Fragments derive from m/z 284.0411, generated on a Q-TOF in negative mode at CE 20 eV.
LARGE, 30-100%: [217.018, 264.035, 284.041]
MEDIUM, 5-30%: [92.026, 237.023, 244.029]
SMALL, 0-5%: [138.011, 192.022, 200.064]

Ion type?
[M-H]-
Deduce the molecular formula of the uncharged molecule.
C12H10ClF2N3O
Molecular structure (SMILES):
n1(C(F)F)cc(NC(=O)c2ccc(C)c(Cl)c2)cn1
Name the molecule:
3-chloro-N-[1-(difluoromethyl)-1H-pyrazol-4-yl]-4-methylbenzamide
